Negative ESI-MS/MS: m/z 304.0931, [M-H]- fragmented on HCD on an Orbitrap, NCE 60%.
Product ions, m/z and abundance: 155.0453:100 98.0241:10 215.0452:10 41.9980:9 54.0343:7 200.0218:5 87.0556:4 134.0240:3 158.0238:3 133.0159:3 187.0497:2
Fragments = 215.0452 C11H7N2O3-, 155.0453 C6H7N2O3-, 41.9980 CNO-
Diagnostic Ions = 41.9980 = cyanate
Formula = C14H15N3O5
Rdbe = 9
Smiles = COC(=O)Nc1cccc(Oc2cc(=O)n(C)c(=O)n2C)c1
